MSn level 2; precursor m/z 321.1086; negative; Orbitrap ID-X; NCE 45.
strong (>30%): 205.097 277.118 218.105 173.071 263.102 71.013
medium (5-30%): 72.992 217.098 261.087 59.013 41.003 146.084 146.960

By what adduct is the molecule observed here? [M-H]-
Composition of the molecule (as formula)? C15H18N2O6
What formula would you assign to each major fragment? 277.118 C14H17N2O4-; 263.102 C13H15N2O4-; 261.087 C13H13N2O4-; 217.098 C12H13N2O2-; 205.097 C11H13N2O2-; 173.071 C10H9N2O-; 72.992 C2HO3-; 71.013 C3H3O2-
What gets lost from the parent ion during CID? CO2 (carbon dioxide) to 277.118; C2H4O2 (acetic acid) to 261.087
Any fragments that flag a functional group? 59.013 = acetate or sugar cross-ring ion
Any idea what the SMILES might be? COC(=O)N1CCCc2cc(NC(=O)COCC(=O)O)ccc21
State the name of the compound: (2-{[1-(methoxycarbonyl)-1,2,3,4-tetrahydroquinolin-6-yl]amino}-2-oxoethoxy)acetic acid
